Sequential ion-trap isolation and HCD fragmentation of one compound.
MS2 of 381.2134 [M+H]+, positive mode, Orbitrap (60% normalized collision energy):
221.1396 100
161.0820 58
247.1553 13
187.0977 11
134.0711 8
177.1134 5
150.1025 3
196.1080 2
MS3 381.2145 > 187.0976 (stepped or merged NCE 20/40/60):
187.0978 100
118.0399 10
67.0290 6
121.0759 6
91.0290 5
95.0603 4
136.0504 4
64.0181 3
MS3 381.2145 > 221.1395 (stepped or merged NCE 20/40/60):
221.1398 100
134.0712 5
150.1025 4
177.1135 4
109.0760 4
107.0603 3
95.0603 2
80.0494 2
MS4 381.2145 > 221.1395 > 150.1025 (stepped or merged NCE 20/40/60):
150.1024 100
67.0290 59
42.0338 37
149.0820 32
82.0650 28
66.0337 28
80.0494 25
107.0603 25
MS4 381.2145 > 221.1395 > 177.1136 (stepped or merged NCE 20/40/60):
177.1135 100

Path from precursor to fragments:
C19H25N8O+ -(C9H14N4O)-> C10H11N4+
C19H25N8O+ -(C8H8N4)-> C11H17N4O+ -(C3H5NO)-> C8H12N3+
C19H25N8O+ -(C8H8N4)-> C11H17N4O+ -(C2H4O)-> C9H13N4+
1. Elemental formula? C19H24N8O
2. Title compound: 4-[6-methyl-2-(4-{pyrazolo[1,5-a]pyrimidin-5-yl}piperazin-1-yl)pyrimidin-4-yl]morpholine
3. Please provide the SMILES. Cc1cc(N2CCOCC2)nc(N2CCN(c3ccn4nccc4n3)CC2)n1
